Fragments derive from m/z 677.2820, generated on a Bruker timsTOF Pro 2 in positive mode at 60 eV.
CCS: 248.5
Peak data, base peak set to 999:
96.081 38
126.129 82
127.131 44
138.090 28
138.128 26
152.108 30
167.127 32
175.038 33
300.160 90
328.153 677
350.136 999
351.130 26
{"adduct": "[2M+Na]+", "neutral_mass": "327.1471", "formula": "C19H21NO4", "smiles": "O=C(COc1ccc2ccc(=O)oc2c1)N1CCCC(C2CC2)C1"}
